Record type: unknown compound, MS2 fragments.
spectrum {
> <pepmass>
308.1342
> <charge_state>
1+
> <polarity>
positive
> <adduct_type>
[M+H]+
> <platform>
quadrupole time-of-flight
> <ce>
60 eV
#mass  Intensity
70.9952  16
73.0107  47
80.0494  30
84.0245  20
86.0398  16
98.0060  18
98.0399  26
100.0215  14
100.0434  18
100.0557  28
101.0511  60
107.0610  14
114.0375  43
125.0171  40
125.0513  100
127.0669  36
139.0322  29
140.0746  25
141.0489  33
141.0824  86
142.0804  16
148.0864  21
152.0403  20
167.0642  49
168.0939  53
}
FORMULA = C14H18FN5S
SMILES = Cc1csc(N2CCN(c3nc(C)nc(C)c3F)CC2)n1
NAME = 5-fluoro-2,4-dimethyl-6-[4-(4-methyl-1,3-thiazol-2-yl)piperazin-1-yl]pyrimidine
